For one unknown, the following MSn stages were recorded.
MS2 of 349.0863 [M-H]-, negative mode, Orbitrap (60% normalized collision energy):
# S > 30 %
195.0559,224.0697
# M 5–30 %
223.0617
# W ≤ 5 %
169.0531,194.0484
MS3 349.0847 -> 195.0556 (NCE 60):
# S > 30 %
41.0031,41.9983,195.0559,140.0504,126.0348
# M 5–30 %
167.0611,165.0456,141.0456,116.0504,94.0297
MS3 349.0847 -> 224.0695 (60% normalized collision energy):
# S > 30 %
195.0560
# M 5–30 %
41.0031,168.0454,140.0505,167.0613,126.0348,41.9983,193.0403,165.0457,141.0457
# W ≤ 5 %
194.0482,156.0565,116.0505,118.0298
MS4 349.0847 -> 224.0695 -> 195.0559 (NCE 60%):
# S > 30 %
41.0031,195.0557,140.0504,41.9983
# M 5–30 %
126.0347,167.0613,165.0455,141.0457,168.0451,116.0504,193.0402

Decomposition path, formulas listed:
C19H14ClN4O- -(C7H7ClN2)-> C12H7N2O-
C19H14ClN4O- -(C7H6Cl)-> C12H8N4O- -(HN2)-> C12H7N2O-
- MolecularFormula: C19H15ClN4O
- Putative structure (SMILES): Nc1n[nH]c2cc(-c3ccc(=O)n(Cc4cccc(Cl)c4)c3)ccc12
